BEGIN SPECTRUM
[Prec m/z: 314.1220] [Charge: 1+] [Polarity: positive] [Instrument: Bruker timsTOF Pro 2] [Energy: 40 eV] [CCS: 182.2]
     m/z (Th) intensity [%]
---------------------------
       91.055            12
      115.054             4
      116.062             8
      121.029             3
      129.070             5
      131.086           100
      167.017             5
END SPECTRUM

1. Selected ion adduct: [M+H]+
2. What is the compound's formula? C18H19NO2S
3. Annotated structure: CS(=O)c1ccc(C(=O)NCc2ccc3c(c2)CCC3)cc1
